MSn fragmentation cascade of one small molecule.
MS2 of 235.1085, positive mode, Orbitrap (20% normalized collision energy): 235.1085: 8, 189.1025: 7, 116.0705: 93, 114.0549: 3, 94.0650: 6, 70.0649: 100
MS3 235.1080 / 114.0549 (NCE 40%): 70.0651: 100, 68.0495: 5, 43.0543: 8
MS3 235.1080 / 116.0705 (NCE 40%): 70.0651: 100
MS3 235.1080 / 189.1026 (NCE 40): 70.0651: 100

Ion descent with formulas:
C12H15N2O3+, minus C7H7NO gives C5H8NO2+
C12H15N2O3+, minus C7H5NO gives C5H10NO2+
C12H15N2O3+, minus CH2O2 gives C11H13N2O+
Q: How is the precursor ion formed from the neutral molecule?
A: [M+H]+
Q: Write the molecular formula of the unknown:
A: C12H14N2O3
Q: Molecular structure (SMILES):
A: O=C(O)C1CCCN1C(=O)Nc1ccccc1
Q: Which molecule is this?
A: 1-(Phenylcarbamoyl)proline
